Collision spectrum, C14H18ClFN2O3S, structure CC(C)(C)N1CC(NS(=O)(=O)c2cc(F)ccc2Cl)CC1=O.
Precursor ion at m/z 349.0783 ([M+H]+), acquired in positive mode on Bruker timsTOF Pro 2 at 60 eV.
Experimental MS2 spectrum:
Strong at m/z 84.044, 128.990.
Medium at m/z 108.984, 156.997.
Weak at m/z 135.048.
